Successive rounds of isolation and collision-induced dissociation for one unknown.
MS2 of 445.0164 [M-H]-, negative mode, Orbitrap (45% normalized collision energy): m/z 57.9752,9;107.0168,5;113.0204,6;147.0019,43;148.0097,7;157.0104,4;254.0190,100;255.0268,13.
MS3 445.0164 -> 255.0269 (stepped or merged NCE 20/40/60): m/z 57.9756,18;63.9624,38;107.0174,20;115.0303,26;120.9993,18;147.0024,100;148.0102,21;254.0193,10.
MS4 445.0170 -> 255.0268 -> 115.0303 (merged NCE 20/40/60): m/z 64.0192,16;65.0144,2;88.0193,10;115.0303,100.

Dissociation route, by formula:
C17H15F2N2O4S3- -(C7H4F2O2S)-> C10H11N2O2S2-
1. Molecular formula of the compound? C17H16F2N2O4S3
2. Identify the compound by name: 1-(3,5-DIFLUOROPHENYL)-N-[2-(PROPANE-1-SULFONYL)-1,3-BENZOTHIAZOL-6-YL]METHANESULFONAMIDE
3. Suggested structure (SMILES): CCCS(=O)(=O)c1nc2ccc(NS(=O)(=O)Cc3cc(F)cc(F)c3)cc2s1
